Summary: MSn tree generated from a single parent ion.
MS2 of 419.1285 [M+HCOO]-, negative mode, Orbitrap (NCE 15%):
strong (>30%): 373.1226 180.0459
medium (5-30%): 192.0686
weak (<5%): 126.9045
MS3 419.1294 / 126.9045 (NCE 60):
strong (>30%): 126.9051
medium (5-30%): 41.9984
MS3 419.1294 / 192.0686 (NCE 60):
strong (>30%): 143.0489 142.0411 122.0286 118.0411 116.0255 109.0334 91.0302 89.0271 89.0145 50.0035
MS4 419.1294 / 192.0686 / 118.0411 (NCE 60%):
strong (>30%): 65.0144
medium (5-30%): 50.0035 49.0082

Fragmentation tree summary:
C18H17F2N6O4-, minus C10H10FNO4 gives C8H7FN5-
Question: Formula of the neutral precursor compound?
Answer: C17H16F2N6O2
Question: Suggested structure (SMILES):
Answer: Cc1nnnn1-c1cc(NC(=O)NCC(O)c2ccc(F)cc2)ccc1F
